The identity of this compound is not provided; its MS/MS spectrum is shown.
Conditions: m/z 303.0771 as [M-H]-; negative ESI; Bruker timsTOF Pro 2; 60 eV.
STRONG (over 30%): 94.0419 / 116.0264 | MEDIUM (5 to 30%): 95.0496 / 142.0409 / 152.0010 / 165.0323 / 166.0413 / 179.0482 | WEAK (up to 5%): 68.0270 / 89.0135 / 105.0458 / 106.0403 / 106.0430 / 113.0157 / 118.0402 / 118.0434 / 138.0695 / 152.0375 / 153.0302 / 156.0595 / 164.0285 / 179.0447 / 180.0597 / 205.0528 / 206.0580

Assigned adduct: [M-H]-. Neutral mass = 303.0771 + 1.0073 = 304.0844 Da.
62 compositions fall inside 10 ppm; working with C13H13ClN6O (+1.4 ppm; RDBE 10).
Observed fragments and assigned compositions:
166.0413 C10H4N3-, loss of C3H8ClN3O
152.0010 C6H3ClN3-, loss of C7H9N3O
142.0409 C8H4N3-, loss of C5H8ClN3O
94.0419 C4H4N3-, loss of C9H8ClN3O
89.0135 C5HN2-, loss of C8H11ClN4O
Structural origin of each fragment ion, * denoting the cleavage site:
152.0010 *N(*)c1ncc(C#N)cc1Cl
94.0419 *CC(*)c1c[nH]nn1
Record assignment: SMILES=COC1CN(c2ncc(C#N)cc2Cl)CC1c1c[nH]nn1; formula=C13H13ClN6O
